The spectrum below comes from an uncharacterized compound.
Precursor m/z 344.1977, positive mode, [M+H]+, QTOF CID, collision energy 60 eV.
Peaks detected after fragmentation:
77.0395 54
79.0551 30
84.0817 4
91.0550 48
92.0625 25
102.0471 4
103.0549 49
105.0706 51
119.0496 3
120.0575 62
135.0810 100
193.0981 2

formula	C19H25N3O3
name	2-tert-butyl-N-[(3-methoxy-4-methylphenyl)methyl]-4-methyl-6-oxo-1,6-dihydropyrimidine-5-carboxamide
smiles	COc1cc(CNC(=O)c2c(C)nc(C(C)(C)C)[nH]c2=O)ccc1C
